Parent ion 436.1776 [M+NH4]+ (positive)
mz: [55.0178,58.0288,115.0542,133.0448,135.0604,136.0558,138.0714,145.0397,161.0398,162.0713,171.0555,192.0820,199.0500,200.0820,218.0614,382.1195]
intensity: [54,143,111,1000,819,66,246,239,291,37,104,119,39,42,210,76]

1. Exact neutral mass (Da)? 418.1441
2. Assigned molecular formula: C23H19FN4O3
3. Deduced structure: C#CCNC(=O)c1cccc(-c2noc(C3CC(=O)N(C)C3c3ccc(F)cc3)n2)c1
4. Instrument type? Orbitrap ID-X
5. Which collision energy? NCE 60
